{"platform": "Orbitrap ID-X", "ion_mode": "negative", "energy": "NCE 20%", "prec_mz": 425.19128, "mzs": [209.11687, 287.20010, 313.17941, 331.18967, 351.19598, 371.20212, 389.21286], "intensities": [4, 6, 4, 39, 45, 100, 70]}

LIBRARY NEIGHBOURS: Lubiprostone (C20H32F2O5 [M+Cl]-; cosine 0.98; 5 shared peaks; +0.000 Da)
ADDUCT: [M+Cl]-
NEUTRAL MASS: 390.2218
FORMULA: C20H32F2O5
FRAGMENTS: 389.21286 C20H31F2O5-, 371.20212 C20H29F2O4-
NEUTRAL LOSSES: ClH (hydrogen chloride) to 389.21286
SMILES: CCCCC(F)(F)C(=O)CCC1C(O)CC(=O)C1CCCCCCC(=O)O
NAME: Prostan-1-oic acid, 16,16-difluoro-11-hydroxy-9,15-dioxo-, (11alpha)-
